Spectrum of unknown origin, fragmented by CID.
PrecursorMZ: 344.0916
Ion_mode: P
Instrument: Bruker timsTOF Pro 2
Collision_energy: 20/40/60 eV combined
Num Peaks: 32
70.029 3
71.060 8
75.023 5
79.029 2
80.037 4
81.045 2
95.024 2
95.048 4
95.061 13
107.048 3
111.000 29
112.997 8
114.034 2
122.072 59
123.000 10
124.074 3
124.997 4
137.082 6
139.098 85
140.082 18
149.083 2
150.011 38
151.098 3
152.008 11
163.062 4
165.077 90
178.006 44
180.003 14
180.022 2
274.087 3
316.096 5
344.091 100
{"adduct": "[M+H]+", "formula": "C16H14ClN5O2", "smiles": "CN(C)c1nccc(NC(=O)c2cc(-c3cccc(Cl)c3)no2)n1"}
